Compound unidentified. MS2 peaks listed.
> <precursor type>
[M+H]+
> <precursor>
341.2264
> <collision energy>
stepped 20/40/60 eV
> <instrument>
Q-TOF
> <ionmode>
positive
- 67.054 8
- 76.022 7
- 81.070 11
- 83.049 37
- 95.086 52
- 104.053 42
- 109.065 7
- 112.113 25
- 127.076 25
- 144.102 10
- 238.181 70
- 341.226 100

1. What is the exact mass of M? 340.2184
2. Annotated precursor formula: C18H33N2O2S+
3. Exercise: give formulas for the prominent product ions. 238.181 C14H24NO2+, 104.053 C4H10NS+, 95.086 C7H11+
4. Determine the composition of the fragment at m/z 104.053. C4H10NS+
5. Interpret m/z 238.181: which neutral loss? C4H9NS
6. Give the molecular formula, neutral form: C18H32N2O2S
7. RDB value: 4
8. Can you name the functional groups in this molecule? amide; tertiary amine; thioether
9. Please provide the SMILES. O=C(CCC1CCOC1)NCC1(N2CCSCC2)CCCCC1
10. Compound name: 3-(oxolan-3-yl)-N-{[1-(thiomorpholin-4-yl)cyclohexyl]methyl}propanamide
